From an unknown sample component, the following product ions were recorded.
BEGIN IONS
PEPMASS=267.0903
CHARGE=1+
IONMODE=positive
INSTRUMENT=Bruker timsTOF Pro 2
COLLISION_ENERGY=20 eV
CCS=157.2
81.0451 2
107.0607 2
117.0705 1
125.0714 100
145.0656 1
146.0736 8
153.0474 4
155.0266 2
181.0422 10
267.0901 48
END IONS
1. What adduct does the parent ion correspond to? [M+H]+
2. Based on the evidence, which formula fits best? C13H15ClN2O2
3. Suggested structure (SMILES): Cc1ccc(Cl)c(OCC(O)Cn2cccn2)c1
